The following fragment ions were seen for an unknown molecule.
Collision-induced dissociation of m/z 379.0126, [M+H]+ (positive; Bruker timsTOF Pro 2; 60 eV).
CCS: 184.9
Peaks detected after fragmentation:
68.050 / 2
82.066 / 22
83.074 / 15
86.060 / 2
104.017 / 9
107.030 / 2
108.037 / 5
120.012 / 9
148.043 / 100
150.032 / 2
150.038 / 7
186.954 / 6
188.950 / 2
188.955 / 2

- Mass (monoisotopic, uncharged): 378.0049
- Which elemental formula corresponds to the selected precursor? C13H17BrFN2O3S+
- Base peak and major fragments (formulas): 148.043 C5H10NO2S+; 83.074 C5H9N+; 82.066 C5H8N+
- Identify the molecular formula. C13H16BrFN2O3S
- Moieties: amide, tertiary amine, benzene ring, aryl fluoride, aryl bromide
- Which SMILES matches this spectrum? O=C(CN1CCS(=O)(=O)CC1)NCc1cc(Br)ccc1F
- Title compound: N-[(5-bromo-2-fluorophenyl)methyl]-2-(1,1-dioxo-1lambda6-thiomorpholin-4-yl)acetamide
